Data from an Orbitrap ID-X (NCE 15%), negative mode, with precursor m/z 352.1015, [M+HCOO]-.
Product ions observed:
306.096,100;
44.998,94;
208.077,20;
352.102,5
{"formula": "C16H18FNO2S", "smiles": "CC(O)(CNC(=O)Cc1ccc(F)cc1)Cc1ccsc1"}
